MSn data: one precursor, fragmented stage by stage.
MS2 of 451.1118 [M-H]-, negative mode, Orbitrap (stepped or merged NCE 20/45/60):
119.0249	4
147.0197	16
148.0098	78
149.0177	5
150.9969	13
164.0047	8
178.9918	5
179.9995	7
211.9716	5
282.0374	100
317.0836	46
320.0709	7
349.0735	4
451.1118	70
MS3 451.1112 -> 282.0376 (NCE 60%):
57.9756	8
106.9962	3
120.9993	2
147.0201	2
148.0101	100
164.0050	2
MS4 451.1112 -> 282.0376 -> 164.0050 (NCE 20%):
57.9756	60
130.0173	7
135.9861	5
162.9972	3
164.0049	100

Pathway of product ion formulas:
C19H23N4O5S2- -(C8H11NO3)-> C11H12N3O2S2-
Neutral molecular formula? C19H24N4O5S2. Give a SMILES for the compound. COCCN1CC(C(=O)Nc2nc3ccc(S(=O)(=O)N4CCCC4)cc3s2)CC1=O.
